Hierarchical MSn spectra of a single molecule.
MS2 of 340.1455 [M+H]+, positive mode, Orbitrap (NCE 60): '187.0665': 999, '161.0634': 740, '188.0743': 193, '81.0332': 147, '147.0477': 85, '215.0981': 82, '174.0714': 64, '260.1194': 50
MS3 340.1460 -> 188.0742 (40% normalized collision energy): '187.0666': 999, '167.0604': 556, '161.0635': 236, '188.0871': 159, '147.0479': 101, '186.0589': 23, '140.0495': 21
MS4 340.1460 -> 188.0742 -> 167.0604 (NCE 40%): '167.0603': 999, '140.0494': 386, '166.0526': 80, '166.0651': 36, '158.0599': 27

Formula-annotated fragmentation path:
C19H19FN3O2+ -(C8H10NO2)-> C11H9FN2+ -(FH2)-> C11H7N2+
What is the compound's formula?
C19H18FN3O2
Suggested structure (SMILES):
O=C(NCc1ccco1)C1CCCN1c1ccnc2c(F)cccc12
